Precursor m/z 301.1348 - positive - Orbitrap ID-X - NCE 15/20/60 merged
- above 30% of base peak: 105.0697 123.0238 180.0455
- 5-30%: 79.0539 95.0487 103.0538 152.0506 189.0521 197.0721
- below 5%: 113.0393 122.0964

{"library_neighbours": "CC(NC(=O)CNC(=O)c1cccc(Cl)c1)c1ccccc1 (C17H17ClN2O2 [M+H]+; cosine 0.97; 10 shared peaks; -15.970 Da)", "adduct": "[M+H]+", "neutral_mass": "300.1274", "candidate_formulas": "C17H17FN2O2 (+0.4 ppm), C19H21ClO (-1.9 ppm), C9H21FN4O4S (+2.6 ppm), C12H20F4N2S (-2.7 ppm); 18 CHNOPSFCl formulas within 5 ppm", "formula": "C17H17FN2O2", "fragments": "180.0455 C9H7FNO2+, 123.0238 C7H4FO+, 105.0697 C8H9+", "smiles": "CC(NC(=O)CNC(=O)c1cccc(F)c1)c1ccccc1"}
